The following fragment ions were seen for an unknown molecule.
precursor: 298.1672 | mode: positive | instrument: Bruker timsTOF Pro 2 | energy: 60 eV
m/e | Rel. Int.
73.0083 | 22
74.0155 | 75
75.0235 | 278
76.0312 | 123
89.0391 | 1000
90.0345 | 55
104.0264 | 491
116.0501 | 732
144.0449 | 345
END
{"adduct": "[M+H]+", "neutral_mass": "297.1590", "precursor_ion": "C16H20N5O+", "fragments": "144.0449 C9H6NO+, 116.0501 C8H6N+, 89.0391 C7H5+, 76.0312 C6H4+, 75.0235 C6H3+", "formula": "C16H19N5O", "rdbe": "10", "groups": "amide, secondary amine, benzene ring, piperidine, pyrrolidine", "smiles": "O=C(c1ccc(-n2ccnn2)cc1)N1CCCC2CNCC21"}
